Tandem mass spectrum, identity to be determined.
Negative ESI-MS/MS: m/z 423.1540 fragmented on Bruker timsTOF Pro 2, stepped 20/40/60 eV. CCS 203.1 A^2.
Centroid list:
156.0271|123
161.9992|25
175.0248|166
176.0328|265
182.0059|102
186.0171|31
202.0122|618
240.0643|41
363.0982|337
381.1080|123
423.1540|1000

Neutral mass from [M-H]-: 423.1540 + 1.0073 = 424.1613 Da.
Elemental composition C21H23F3N2O4 (+0.7 ppm, RDBE 10), picked from 187 formulas within 10 ppm.
Fragment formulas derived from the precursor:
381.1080 C18H16F3N2O4-, loss of propene (C3H6)
363.0982 C18H14F3N2O3-, loss of C3H8O
240.0643 C12H9F3NO-, loss of C9H13NO3
202.0122 C8H3F3NO2-, loss of C13H19NO2
182.0059 C8H2F2NO2-, loss of C13H20FNO2
176.0328 C7H5F3NO-, loss of C14H17NO3
156.0271 C7H4F2NO-, loss of C14H18FNO3
Fragmentation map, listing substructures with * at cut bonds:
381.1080 *Oc1ccc(C(F)(F)F)cc1NC(=O)C1CCN(C(=O)c2ccco2)CC1
363.0982 *c1ccc(C(F)(F)F)cc1NC(=O)C1CCN(C(=O)c2ccco2)CC1
202.0122 *Oc1ccc(C(F)(F)F)cc1NC(*)=O
176.0328 *Nc1cc(C(F)(F)F)ccc1O*
Solution: 1-(furan-2-carbonyl)-N-[2-propoxy-5-(trifluoromethyl)phenyl]piperidine-4-carboxamide (C21H23F3N2O4), SMILES CCCOc1ccc(C(F)(F)F)cc1NC(=O)C1CCN(C(=O)c2ccco2)CC1.
